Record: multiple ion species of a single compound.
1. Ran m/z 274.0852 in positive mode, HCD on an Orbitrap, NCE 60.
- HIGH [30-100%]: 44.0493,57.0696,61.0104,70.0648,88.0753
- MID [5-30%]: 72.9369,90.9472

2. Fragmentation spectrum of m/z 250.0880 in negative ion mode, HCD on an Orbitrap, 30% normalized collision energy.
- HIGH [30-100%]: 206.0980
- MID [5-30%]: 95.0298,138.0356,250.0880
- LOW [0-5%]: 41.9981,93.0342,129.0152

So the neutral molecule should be 251.0960 from 274.0852 as [M+Na]+, 251.0953 from 250.0880 as [M-H]-.
- Formula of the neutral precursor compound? C13H14FNO3
- Fragmentation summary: from the [M+Na]+ precursor, 88.0753 C4H10NO+, 70.0648 C4H8N+, 57.0696 C4H9+, 44.0493 C2H6N+
- Identified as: 1-(4-fluorobenzoyl)piperidine-3-carboxylic Acid
- Inferred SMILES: O=C(O)C1CCCN(C(=O)c2ccc(F)cc2)C1
